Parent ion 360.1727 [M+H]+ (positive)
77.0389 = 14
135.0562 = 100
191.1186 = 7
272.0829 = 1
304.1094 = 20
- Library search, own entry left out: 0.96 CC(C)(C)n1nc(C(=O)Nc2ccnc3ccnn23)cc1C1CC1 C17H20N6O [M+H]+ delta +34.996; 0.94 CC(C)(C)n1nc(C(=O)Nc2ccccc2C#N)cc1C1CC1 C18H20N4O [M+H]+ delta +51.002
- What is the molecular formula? C19H22FN3O3
- Fragment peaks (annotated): 304.1094 C15H15FN3O3+; 77.0389 C6H5+
- Which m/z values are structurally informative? 77.0389 = phenyl
- Proposed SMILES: COC(=O)c1ccc(F)c(NC(=O)c2cc(C3CC3)n(C(C)(C)C)n2)c1
- Which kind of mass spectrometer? Bruker timsTOF Pro 2
- Energy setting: 20/40/60 eV combined
- Collision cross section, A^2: 193.1
